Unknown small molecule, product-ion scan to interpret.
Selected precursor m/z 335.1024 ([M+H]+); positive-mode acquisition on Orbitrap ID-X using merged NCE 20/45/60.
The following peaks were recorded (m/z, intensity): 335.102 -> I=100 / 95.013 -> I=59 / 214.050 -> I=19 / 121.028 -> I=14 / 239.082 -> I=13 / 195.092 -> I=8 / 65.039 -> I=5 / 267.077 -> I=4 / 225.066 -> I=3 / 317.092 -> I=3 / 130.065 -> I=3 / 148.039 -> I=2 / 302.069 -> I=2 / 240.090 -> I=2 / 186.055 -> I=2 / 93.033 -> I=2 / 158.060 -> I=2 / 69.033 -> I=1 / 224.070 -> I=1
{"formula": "C19H14N2O4", "smiles": "CN1C(=O)c2cc(NC(=O)c3ccco3)ccc2Oc2ccccc21"}
